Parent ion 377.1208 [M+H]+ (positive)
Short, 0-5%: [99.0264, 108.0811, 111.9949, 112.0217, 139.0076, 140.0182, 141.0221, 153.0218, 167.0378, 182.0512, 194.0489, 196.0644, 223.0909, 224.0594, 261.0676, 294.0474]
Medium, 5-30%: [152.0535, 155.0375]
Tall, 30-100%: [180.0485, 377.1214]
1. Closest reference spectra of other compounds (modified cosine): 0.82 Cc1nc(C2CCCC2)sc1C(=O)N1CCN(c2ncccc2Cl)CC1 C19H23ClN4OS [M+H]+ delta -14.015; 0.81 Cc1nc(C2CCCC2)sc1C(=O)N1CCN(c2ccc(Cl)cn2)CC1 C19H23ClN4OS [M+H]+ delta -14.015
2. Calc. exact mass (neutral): 376.1125
3. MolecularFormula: C18H21ClN4OS
4. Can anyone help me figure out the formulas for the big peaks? 224.0594 C10H11ClN3O+, 196.0644 C9H11ClN3+, 180.0485 C9H10NOS+, 155.0375 C7H8ClN2+, 153.0218 C7H6ClN2+, 152.0535 C8H10NS+, 141.0221 C6H6ClN2+, 112.0217 C5H6NS+
5. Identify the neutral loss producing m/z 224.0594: C8H11NS
6. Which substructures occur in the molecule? amide; pyridine; piperazine; thiazole; aryl chloride
7. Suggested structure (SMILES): Cc1nc(CC2CC2)sc1C(=O)N1CCN(c2ncccc2Cl)CC1
8. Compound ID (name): 1-(3-chloropyridin-2-yl)-4-[2-(cyclopropylmethyl)-4-methyl-1,3-thiazole-5-carbonyl]piperazine
9. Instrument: Bruker timsTOF Pro 2
10. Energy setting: 20/40/60 eV combined
11. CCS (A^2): 196.2
